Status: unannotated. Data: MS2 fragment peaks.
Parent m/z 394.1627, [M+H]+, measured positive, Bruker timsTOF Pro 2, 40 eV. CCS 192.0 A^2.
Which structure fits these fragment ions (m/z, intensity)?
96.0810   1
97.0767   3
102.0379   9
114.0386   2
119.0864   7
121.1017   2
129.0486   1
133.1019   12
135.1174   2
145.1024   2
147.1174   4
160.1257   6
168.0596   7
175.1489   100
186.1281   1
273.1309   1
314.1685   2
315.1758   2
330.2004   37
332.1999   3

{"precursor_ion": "C19H28N3O2S2+", "fragments": "175.1489 C13H19+; 160.1257 C12H16+; 147.1174 C11H15+; 119.0864 C9H11+", "formula": "C19H27N3O2S2", "rdbe": "8", "groups": "aniline nitrogen, benzene ring, pyrrolidine", "smiles": "Cc1cc(C(C)(C)C)cc(C)c1CS(=O)(=O)c1nnc(N2CCCC2)s1", "name": "2-[(4-tert-butyl-2,6-dimethylphenyl)methanesulfonyl]-5-(pyrrolidin-1-yl)-1,3,4-thiadiazole"}
